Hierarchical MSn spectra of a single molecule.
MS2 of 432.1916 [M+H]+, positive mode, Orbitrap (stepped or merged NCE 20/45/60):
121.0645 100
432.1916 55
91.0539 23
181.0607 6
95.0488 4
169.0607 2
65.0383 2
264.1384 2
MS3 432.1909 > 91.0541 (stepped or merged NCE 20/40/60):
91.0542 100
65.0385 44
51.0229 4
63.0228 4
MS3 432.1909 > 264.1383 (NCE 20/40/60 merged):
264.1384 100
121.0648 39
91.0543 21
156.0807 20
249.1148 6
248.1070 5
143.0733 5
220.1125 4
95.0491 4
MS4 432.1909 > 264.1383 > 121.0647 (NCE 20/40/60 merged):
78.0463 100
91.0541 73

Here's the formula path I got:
C25H26N3O4+ -(C18H19N3O4)-> C7H7+
Which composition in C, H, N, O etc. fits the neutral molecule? C25H25N3O4. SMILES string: COc1cccc(COc2cn(C)c(C(=O)NCCc3c[nH]c4ccccc34)cc2=O)c1.
